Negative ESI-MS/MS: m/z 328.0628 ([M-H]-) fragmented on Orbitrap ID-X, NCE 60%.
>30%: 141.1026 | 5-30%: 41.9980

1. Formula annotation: C14H17Cl2N3O2
2. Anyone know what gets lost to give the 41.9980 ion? C13H16Cl2N2O
3. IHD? 7
4. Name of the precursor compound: 2-(cyclohexylcarbonyl)-N-(3,4-dichlorophenyl)hydrazinecarboxamide
5. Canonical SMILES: O=C(NNC(=O)C1CCCCC1)Nc1ccc(Cl)c(Cl)c1
